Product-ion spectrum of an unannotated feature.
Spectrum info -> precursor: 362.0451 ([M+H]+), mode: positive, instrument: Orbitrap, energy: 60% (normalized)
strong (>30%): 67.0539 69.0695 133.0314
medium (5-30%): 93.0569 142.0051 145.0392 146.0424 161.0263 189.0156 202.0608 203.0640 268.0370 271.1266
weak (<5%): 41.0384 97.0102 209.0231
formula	C14H16ClNO6S
smiles	O=C(O)COc1ccc(NC(=O)CC2CCS(=O)(=O)C2)cc1Cl
